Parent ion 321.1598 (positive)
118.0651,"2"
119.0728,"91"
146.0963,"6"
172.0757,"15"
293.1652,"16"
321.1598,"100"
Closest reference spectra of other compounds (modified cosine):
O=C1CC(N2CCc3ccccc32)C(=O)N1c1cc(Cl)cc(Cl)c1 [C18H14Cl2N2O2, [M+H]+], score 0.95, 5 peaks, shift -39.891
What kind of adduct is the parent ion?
[M+H]+
Exact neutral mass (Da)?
320.1525
Chemical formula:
C20H20N2O2
What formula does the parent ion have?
C20H21N2O2+
Which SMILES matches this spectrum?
c1cccc2c1CCN2C1CC(=O)N(c2ccccc2CC)C1=O
Instrument:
Orbitrap ID-X
Which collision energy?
NCE 20%
